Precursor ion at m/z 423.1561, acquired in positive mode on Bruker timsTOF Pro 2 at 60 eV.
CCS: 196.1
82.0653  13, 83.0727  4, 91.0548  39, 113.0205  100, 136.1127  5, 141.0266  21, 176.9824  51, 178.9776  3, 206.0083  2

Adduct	[M+H]+
Formula	C21H24F2N2O3S
Fragments	176.9824 C6H3F2O2S+, 113.0205 C6H3F2+, 82.0653 C5H8N+
Groups	amide; sulfonamide; benzene ring; piperidine; aryl fluoride
Smiles	c1cccc(CCCNC(=O)C2CCN(S(=O)(=O)c3ccc(F)c(F)c3)CC2)c1
